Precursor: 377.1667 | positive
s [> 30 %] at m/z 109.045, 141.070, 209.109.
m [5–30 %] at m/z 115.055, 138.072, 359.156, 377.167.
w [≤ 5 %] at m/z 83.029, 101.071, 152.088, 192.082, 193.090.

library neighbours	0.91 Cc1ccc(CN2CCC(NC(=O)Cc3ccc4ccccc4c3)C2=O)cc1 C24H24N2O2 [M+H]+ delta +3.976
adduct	[M+H]+
formula	C23H21FN2O2
precursor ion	C23H22FN2O2+
rdbe	14
groups	amide; lactam; benzene ring; aryl fluoride
smiles	O=C(Cc1ccc2ccccc2c1)NC1CCN(Cc2ccc(F)cc2)C1=O
name	N-{1-[(4-fluorophenyl)methyl]-2-oxopyrrolidin-3-yl}-2-(naphthalen-2-yl)acetamide
instrument	Bruker timsTOF Pro 2
collision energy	20/40/60 eV combined
ccs	194.8
